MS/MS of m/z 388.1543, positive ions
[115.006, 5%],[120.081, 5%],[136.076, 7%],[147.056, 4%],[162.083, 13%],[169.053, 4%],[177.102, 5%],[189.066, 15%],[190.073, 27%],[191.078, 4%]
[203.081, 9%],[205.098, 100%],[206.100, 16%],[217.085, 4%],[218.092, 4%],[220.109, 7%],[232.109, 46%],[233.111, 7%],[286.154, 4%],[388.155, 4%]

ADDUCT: [M+H]+
CANDIDATE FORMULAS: C19H22ClN5O2 (+2.1 ppm), C17H27ClN3O3P (-2.2 ppm), C18H22N5O3P (+2.6 ppm), C13H23F2N3O8 (+4.4 ppm); 98 CHNOPSFCl formulas within 10 ppm
FORMULA: C19H22ClN5O2
NAME: 4-(4-chloro-1H-pyrazol-1-yl)-1-[3-methyl-6-(propan-2-yl)-[1,2]oxazolo[5,4-b]pyridine-4-carbonyl]piperidine
SMILES: Cc1noc2nc(C(C)C)cc(C(=O)N3CCC(n4cc(Cl)cn4)CC3)c12
INSTRUMENT: Bruker timsTOF Pro 2
COLLISION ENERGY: 40 eV
CCS: 197.3
